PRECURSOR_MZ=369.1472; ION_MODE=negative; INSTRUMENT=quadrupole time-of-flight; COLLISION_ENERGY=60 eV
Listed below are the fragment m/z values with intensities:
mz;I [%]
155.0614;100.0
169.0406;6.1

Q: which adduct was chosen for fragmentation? [M-H]-. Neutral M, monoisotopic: 370.1542. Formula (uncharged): C21H18N6O. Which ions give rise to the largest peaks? 155.0614 C10H7N2-. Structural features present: amide, benzene ring, pyridine, pyrazole, pyrimidine. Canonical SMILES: c1ccc(-c2ncc(C(=O)Nc3ccc(-n4nc(C)cc4C)nc3)cn2)cc1. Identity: N-[6-(3,5-dimethyl-1H-pyrazol-1-yl)pyridin-3-yl]-2-phenylpyrimidine-5-carboxamide.
